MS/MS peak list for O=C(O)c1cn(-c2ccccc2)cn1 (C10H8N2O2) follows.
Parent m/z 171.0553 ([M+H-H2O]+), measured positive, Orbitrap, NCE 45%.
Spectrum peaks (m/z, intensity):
Mass	Abund (%)	Ion
55.0540	8
65.0383	12
77.0382	9	C6H5+
89.0381	31
92.0490	38
95.0487	41
104.0490	43
105.0443	9
116.0490	100
143.0599	21	C9H7N2+
